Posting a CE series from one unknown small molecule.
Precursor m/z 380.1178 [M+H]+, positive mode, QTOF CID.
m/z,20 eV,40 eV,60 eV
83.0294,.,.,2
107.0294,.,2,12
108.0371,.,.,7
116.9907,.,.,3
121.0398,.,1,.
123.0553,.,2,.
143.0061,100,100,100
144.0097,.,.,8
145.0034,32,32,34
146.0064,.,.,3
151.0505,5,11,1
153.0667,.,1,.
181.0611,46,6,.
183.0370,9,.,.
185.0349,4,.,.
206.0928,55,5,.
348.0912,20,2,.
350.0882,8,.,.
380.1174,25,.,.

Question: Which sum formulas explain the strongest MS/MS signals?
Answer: 348.0912 C17H16ClFN3O2+, 206.0928 C10H12N3O2+, 181.0611 C8H9N2O3+, 151.0505 C7H7N2O2+, 143.0061 C7H5ClF+, 107.0294 C7H4F+
Question: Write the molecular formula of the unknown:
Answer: C18H19ClFN3O3
Question: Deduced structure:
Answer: COCCn1nc(C(=O)N(Cc2c(F)cccc2Cl)C2CC2)ccc1=O
